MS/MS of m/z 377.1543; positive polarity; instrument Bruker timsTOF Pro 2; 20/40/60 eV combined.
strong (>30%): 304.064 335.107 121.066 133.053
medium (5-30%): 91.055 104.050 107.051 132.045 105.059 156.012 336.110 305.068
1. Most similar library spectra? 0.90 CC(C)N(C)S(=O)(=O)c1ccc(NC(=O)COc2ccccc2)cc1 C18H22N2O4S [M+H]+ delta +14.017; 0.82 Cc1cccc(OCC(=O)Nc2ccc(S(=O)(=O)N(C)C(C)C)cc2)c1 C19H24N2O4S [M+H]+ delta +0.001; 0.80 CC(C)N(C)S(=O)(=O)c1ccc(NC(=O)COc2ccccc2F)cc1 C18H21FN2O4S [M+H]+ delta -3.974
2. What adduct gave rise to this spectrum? [M+H]+
3. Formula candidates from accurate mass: C11H24Cl2F2N8 (+0.3 ppm), C11H20F4N6O4 (-3.2 ppm), C19H24N2O4S (+3.6 ppm), C16H22F2N2O6 (+6.5 ppm), C13H27Cl2FN4O3 (+6.9 ppm); 111 CHNOPSFCl formulas within 10 ppm
4. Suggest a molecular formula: C19H24N2O4S
5. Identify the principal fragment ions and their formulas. 335.107 C16H19N2O4S+, 304.064 C15H14NO4S+, 121.066 C8H9O+
6. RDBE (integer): 9
7. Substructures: amide; sulfonamide; benzene ring
8. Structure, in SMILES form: Cc1ccccc1OCC(=O)Nc1ccc(S(=O)(=O)N(C)C(C)C)cc1
